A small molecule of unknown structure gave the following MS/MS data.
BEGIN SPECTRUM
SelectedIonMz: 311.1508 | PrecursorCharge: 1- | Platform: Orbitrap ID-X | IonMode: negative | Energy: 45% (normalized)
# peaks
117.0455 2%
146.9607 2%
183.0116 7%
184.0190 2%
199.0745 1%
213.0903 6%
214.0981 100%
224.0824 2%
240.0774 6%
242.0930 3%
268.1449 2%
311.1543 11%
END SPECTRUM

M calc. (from [M-H]-): 311.1508 + 1.0073 = 312.1581 Da
17 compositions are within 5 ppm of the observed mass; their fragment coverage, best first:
C17H20N4O2 -1.8 ppm, 92%
C8H22FN8O2P -2.1 ppm, 85%
C9H22ClFN8O -2.7 ppm, 85%
C10H17FN10O +3.2 ppm, 84%
The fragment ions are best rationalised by C17H20N4O2 (delta -1.8 ppm, RDBE 10).
Consistent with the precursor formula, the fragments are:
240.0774 C13H10N3O2-, loss of C4H9N
214.0981 C12H12N3O-, loss of C5H7NO
213.0903 C12H11N3O-, loss of C5H8NO
These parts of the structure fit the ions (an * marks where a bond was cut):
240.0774 *C(=O)Nc1cccc(-c2nc(=O)cc(CC)[nH]2)c1
214.0981 *Nc1cccc(-c2nc(=O)cc(CC)[nH]2)c1
213.0903 *Nc1cccc(-c2nc(=O)cc(CC)[nH]2)c1
Formula C17H20N4O2 - structure C1CNC(C(=O)Nc2cccc(-c3nc(=O)cc(CC)[nH]3)c2)C1.
